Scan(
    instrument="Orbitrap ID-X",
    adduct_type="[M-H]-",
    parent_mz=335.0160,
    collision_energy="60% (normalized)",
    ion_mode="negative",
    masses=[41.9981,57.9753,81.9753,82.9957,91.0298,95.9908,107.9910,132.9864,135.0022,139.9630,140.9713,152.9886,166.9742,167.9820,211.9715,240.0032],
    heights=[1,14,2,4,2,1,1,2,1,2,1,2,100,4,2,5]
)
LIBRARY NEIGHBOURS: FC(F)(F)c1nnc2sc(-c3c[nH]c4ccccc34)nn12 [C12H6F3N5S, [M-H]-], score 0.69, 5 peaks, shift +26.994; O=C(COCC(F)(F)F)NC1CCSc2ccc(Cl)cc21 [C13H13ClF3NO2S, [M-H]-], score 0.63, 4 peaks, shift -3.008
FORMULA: C14H12N2O4S2
FRAGMENTS: 240.0032 C9H8N2O2S2-; 167.9820 C6H4N2S2-; 166.9742 C6H3N2S2-; 57.9753 CNS-
SMILES: CCOC(=O)c1sc(NC(=O)c2ccco2)c(SC#N)c1C
